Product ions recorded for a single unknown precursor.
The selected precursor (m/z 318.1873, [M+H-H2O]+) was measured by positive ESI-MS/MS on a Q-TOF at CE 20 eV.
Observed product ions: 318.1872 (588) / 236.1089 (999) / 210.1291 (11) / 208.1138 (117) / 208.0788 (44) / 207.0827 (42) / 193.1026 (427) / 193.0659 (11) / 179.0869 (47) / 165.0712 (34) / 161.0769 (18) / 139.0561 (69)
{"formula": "C19H26FNO3", "groups": "amide; alcohol; methoxy; benzene ring; piperidine; aryl fluoride", "smiles": "COc1cccc(C2CCN(C(=O)CC(C)(O)C3CC3)CC2)c1F"}
